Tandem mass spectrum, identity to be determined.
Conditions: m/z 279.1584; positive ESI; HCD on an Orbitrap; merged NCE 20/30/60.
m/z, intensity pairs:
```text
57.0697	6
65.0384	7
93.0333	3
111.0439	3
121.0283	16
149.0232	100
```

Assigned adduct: [M+H]+. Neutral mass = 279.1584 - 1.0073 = 278.1511 Da.
The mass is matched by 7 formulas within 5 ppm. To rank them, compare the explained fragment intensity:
C16H22O4 -2.5 ppm, 100%
C9H22N6O2S -4.9 ppm, 86%
C14H24F2OS -1.7 ppm, 84%
C11H23ClN4O2 +0.6 ppm, 78%
The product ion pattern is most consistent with C16H22O4 (mass error -2.5 ppm, RDBE 6).
Going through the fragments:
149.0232 C8H5O3+, loss of C8H18O
121.0283 C7H5O2+, loss of C9H18O2
93.0333 C6H5O+, loss of C10H18O3
57.0697 C4H9+, loss of C12H14O4; butyl cation
On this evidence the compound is dibutyl phthalate (C16H22O4), SMILES CCCCOC(=O)c1ccccc1C(=O)OCCCC.
Source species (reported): Euphorbia hirta, Streptomyces filamentosus, Streptomyces albidoflavus, Scutellaria baicalensis and others
